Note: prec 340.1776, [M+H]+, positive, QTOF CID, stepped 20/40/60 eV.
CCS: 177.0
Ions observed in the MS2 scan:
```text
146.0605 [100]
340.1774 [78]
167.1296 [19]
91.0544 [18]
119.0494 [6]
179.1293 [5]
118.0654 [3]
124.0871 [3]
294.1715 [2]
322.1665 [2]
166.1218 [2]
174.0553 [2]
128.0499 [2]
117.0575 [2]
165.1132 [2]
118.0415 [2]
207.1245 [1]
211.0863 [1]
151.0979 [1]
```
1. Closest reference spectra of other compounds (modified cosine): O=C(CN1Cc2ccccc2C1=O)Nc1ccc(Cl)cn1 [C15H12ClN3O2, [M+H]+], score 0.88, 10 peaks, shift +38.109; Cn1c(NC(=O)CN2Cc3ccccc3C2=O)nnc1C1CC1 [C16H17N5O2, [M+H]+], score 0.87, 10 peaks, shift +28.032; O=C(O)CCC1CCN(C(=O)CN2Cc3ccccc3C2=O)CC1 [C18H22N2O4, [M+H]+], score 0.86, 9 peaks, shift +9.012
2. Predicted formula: C18H21N5O2
3. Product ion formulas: 179.1293 C9H15N4+; 167.1296 C8H15N4+; 146.0605 C9H8NO+; 119.0494 C8H7O+; 91.0544 C7H7+
4. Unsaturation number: 11
5. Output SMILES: CC(C)c1nnc2n1CCN(C(=O)CN1Cc3ccccc3C1=O)C2
